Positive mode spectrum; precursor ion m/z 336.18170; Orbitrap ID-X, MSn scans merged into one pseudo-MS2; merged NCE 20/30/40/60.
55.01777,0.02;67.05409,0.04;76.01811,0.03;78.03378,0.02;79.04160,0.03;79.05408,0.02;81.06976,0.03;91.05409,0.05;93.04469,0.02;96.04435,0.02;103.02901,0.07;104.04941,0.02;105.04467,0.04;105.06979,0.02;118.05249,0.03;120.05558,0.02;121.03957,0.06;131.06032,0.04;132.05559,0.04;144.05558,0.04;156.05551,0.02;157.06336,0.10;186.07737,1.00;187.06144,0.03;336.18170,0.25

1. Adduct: [M+H]+
2. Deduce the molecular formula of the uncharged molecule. C19H21N5O
3. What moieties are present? pyridine, pyrazole
4. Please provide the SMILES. c1cnc(-n2cccn2)c(-c2noc(C3CC3C3CCCCC3)n2)c1
